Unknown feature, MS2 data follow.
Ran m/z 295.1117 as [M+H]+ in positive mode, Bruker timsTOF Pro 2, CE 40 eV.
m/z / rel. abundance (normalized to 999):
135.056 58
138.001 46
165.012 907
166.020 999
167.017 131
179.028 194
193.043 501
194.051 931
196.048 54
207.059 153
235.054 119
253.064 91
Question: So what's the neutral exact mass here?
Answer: 294.1038
Question: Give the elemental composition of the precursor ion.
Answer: C14H19N2O3S+
Question: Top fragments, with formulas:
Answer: 194.051 C9H10N2OS+; 166.020 C7H6N2OS+; 165.012 C7H5N2OS+
Question: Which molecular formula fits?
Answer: C14H18N2O3S
Question: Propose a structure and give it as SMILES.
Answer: CCOc1ccc2nc(SCC(=O)OC(C)C)[nH]c2c1
Question: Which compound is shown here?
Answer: propan-2-yl 2-[(6-ethoxy-1H-1,3-benzodiazol-2-yl)sulfanyl]acetate
